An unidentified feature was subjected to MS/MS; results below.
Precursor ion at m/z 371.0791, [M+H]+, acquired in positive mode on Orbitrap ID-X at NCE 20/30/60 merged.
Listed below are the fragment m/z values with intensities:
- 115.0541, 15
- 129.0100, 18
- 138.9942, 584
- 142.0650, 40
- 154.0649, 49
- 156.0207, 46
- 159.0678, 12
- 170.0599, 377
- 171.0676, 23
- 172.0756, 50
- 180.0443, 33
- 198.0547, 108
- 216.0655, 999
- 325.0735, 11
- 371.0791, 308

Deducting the [M+H]+ adduct from the precursor gives 371.0791 - 1.0073 = 370.0718 Da.
We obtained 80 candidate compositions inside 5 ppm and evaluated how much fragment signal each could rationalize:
C18H15N2O5P -0.1 ppm, 100%
C9H13ClF2N8O4 +0.5 ppm, 100%
C10H11FN10O3S -0.6 ppm, 100%
C19H15ClN2O4 -0.6 ppm, 100%
C11H15N8O3PS -1.9 ppm, 100%
The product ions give C19H15ClN2O4 and C18H15N2O5P the same support; formula: C19H15ClN2O4 (-0.6 ppm, RDBE 13).
Working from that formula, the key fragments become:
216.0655 C12H10NO3+, loss of C7H6ClNO
198.0547 C12H8NO2+, loss of C7H8ClNO2
180.0443 C12H6NO+, loss of C7H10ClNO3
172.0756 C11H10NO+, loss of C8H6ClNO3
170.0599 C11H8NO+, loss of C8H8ClNO3
156.0207 C7H7ClNO+, loss of C12H9NO3
154.0649 C11H8N+, loss of C8H8ClNO4
142.0650 C10H8N+, loss of C9H8ClNO4
138.9942 C7H4ClO+, loss of C12H12N2O3
Annotation: O=C(NC(Cc1cc(=O)[nH]c2ccccc12)C(=O)O)c1ccccc1Cl, C19H15ClN2O4
